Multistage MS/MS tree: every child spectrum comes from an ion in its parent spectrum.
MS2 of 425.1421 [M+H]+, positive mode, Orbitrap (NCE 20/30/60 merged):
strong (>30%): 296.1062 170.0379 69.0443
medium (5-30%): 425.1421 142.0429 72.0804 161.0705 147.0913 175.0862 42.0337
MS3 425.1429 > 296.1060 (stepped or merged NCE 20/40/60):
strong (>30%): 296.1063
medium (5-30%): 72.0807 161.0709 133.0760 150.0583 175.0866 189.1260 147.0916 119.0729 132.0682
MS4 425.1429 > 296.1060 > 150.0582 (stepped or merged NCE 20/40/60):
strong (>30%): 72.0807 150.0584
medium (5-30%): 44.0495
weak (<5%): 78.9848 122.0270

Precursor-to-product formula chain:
C17H25N6O3S2+ -(C4H7N3S)-> C13H18N3O3S+ -(C8H6N2O)-> C5H12NO2S+
FORMULA	C17H24N6O3S2
SMILES	c1cccc(NC(=O)CSc2nnc(C)n2C)c1N1CCN(S(C)(=O)=O)CC1
